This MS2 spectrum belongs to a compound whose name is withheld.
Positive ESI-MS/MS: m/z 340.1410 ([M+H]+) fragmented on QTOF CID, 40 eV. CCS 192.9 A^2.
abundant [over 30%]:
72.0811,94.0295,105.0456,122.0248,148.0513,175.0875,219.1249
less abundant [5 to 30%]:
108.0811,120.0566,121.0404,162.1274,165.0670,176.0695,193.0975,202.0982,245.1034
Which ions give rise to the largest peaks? 148.0513 C7H6N3O+; 105.0456 C6H5N2+; 72.0811 C4H10N+. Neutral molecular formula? C17H17N5O3. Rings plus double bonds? 12. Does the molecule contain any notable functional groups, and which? amide, phenol, pyridine. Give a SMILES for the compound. C(=O)(NC(c1nc(-c2cccnc2)no1)C(C)C)c1ncccc1O.
